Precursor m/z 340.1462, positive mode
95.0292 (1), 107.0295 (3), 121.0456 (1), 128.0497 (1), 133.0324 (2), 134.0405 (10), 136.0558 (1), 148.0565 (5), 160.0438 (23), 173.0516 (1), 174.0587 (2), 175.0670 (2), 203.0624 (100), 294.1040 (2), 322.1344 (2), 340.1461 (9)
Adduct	[M+H]+
Formula	C19H18FN3O2
Fragments	203.0624 C11H8FN2O+, 160.0438 C9H5FN2+
Groups	amide; benzene ring; pyrazole; aryl fluoride
Smiles	CCOc1ccc(NC(=O)c2cc(C)n(-c3ccc(F)cc3)n2)cc1
Instrument	Bruker timsTOF Pro 2
Collision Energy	20/40/60 eV combined
Ccs	187.9
